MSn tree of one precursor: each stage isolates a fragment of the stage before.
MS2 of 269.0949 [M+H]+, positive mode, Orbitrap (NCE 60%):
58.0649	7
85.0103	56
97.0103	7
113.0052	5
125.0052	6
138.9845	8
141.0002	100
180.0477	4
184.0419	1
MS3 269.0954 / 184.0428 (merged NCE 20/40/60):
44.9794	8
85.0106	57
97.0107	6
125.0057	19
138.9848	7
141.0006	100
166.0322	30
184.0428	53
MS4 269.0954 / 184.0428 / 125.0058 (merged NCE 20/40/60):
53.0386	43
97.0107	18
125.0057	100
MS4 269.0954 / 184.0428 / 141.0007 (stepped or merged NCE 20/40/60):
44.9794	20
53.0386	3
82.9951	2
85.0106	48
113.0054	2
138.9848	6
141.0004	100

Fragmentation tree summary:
C12H17N2O3S+, minus C4H7NO gives C8H10NO2S+, minus C2H5NO gives C6H5OS+
C12H17N2O3S+, minus C4H7NO gives C8H10NO2S+, minus C2H5N gives C6H5O2S+
Give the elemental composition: C12H16N2O3S. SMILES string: CC1(C)C(=O)NCCN1Cc1ccsc1C(=O)O.
